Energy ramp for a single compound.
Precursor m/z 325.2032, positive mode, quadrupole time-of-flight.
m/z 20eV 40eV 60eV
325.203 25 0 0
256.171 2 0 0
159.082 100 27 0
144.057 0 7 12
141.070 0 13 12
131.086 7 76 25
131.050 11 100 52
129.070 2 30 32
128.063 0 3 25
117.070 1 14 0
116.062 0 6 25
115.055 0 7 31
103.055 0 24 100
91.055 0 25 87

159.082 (C11H11O+) is most intense at low collision energy but is overtaken by 103.055 (C8H7+) at high collision energy.
adduct: [M+H]+
fragments: 159.082 C11H11O+; 141.070 C11H9+; 131.086 C10H11+; 131.050 C9H7O+; 129.070 C10H9+; 128.063 C10H8+; 117.070 C9H9+; 116.062 C9H8+
formula: C19H24N4O
smiles: C1CC(Cn2cncn2)CN(C(=O)c2ccccc2C2CCC2)C1
